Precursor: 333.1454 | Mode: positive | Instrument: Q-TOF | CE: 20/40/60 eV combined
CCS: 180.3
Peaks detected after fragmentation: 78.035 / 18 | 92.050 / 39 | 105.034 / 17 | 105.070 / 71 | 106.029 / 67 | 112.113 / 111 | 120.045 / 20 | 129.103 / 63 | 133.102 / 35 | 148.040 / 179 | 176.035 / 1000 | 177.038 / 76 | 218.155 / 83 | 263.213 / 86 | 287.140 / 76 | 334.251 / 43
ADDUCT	[M+H]+
FORMULA	C17H20N2O5
GROUPS	carboxylic acid, amide, lactam, benzene ring
SMILES	CC1CCC(NC(=O)c2ccc3c(c2)NC(=O)CO3)(C(=O)O)CC1
